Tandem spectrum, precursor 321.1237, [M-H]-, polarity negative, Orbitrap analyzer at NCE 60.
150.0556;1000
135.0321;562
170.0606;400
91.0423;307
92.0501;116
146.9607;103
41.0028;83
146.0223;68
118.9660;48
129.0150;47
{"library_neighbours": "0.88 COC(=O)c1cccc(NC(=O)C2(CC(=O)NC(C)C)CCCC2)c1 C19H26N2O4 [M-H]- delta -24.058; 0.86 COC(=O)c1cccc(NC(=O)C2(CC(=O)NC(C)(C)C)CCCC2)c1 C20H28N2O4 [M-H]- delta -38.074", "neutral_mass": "322.1317", "formula": "C19H18N2O3", "precursor_ion": "C19H17N2O3-", "smiles": "COC(=O)c1cccc(NC(=O)CCc2cccc3[nH]ccc23)c1", "name": "METHYL 3-[3-(1H-INDOL-4-YL)PROPANAMIDO]BENZOATE"}
